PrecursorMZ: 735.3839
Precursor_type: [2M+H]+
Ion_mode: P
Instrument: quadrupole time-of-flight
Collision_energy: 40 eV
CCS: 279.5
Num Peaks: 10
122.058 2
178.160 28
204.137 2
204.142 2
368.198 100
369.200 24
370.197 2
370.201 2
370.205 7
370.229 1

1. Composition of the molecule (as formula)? C21H25N3O3
2. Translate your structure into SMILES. Cc1cc(C(=O)Nc2ccc3c(c2)NC(=O)CO3)c(C)n1C1CCCCC1
